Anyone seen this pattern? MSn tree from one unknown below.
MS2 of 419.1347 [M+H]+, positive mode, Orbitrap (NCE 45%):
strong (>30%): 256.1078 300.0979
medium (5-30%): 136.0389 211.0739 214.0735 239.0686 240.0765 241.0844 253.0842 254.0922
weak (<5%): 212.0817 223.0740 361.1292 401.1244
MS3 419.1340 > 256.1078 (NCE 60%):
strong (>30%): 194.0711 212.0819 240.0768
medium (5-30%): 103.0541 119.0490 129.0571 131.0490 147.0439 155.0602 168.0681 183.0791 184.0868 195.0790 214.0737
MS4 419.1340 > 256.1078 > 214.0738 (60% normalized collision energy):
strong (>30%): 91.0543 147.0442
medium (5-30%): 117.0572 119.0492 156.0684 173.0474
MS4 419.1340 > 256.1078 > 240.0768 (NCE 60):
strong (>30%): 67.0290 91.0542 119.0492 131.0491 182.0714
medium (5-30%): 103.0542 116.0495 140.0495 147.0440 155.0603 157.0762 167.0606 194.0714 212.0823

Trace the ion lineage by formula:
C22H19N4O5+ -(C8H5NO3)-> C14H14N3O2+ -(C2H4N)-> C12H10N2O2+
C22H19N4O5+ -(C8H5NO3)-> C14H14N3O2+ -(CH4)-> C13H10N3O2+
FORMULA	C22H18N4O5
SMILES	COc1ccc(-c2ccnc3cc(C(=O)Nc4ccc5c(c4)OCO5)nn23)cc1OC
NAME	N-(2H-1,3-BENZODIOXOL-5-YL)-7-(3,4-DIMETHOXYPHENYL)PYRAZOLO[1,5-A]PYRIMIDINE-2-CARBOXAMIDE
